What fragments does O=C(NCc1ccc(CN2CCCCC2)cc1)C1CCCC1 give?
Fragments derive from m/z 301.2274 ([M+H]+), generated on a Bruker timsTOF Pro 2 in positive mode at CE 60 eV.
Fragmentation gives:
LARGE [>30%] at m/z 120.081 [C8H10N+]; 93.070 [C7H9+]; 91.054 [C7H7+]; 77.039 [C6H5+]; 69.070 [C5H9+].
MEDIUM [5-30%] at m/z 119.072 [C8H9N+]; 103.054 [C8H7+]; 79.054 [C6H7+].
